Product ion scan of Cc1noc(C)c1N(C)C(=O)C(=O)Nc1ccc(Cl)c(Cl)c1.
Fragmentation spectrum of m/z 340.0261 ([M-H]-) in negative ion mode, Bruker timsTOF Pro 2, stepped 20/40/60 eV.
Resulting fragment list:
High | 227.015 340.025
Mid | 110.049 125.072 144.962 159.973 185.952 197.988 198.960 199.967 200.999 211.991 213.983 256.988 271.005 283.976 298.015
Low | 173.989 229.978 280.989
